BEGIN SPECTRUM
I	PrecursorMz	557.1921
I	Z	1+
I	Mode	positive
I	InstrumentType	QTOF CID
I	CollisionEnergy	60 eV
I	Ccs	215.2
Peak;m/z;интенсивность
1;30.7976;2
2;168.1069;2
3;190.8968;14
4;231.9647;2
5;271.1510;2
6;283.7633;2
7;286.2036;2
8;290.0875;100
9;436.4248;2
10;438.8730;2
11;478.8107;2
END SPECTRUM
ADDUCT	[2M+Na]+
FORMULA	C15H13N3O2
